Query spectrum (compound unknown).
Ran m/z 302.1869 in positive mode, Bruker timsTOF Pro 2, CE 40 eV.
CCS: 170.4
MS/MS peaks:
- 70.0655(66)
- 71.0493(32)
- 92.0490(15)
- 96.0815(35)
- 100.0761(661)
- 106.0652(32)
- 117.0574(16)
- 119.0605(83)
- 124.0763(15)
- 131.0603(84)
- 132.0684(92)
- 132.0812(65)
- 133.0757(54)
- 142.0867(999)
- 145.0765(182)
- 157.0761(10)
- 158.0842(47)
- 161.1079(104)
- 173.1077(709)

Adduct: [M+H]+
Neutral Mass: 301.1790
Fragments: 173.1077 C11H13N2+, 161.1079 C10H13N2+, 145.0765 C9H9N2+, 142.0867 C7H12NO2+, 100.0761 C5H10NO+
Diagnostic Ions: 70.0655 = pyrrolinium (proline/pyrrolidine immonium)
Formula: C17H23N3O2
Groups: carboxylic acid; tertiary amine; benzene ring; pyrrolidine; imidazole
Smiles: CCCn1c(CN2CCCC2CC(=O)O)nc2ccccc21
